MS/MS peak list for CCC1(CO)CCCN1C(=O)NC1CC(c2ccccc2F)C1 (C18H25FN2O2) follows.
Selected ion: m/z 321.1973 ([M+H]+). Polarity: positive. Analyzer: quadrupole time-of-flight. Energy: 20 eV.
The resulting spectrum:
strong (>30%): 130.123 [C7H16NO+] 321.198 [C18H26FN2O2+]
medium (5-30%): 112.113 [C7H14N+] 303.188 [C18H24FN2O+]
weak (<5%): 95.086 [C7H11+] 149.077 [C10H10F+]
